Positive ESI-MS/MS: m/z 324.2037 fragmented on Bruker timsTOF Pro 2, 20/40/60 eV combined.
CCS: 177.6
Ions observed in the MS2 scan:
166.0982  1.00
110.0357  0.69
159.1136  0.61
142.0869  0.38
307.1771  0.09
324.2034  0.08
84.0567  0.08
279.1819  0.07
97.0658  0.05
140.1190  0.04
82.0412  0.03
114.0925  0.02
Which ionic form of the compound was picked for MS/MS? [M+H]+
What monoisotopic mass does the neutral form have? 323.1957
The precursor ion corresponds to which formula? C15H26N5O3+
For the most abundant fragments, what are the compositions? 166.0982 C8H12N3O+; 159.1136 C7H15N2O2+; 110.0357 C4H4N3O+
Give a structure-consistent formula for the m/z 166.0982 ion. C8H12N3O+
Assign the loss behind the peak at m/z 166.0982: C7H14N2O2
So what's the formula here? C15H25N5O3
Unsaturation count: 6
Detected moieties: amide, urea, pyrazole
Common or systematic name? 4-[({[1-(2-methylpropyl)-1H-pyrazol-5-yl]carbamoyl}amino)methyl]oxane-4-carboxamide
SMILES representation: CC(C)Cn1nccc1NC(=O)NCC1(C(N)=O)CCOCC1
